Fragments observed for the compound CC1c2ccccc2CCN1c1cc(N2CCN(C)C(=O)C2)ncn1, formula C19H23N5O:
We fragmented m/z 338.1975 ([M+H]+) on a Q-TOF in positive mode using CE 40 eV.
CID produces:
S (above 30% of base peak) at m/z 267.1607 [C16H19N4+], 338.1981 [C19H24N5O+], 131.0860 [C10H11+], 220.1198 [C10H14N5O+], 253.1454 [C15H17N4+], 91.0545 [C7H7+].
M (5-30%) at m/z 149.0825 [C7H9N4+], 129.0702 [C10H9+], 208.1198 [C9H14N5O+], 310.2023 [C18H24N5+], 116.0622 [C9H8+], 137.0828 [C6H9N4+].
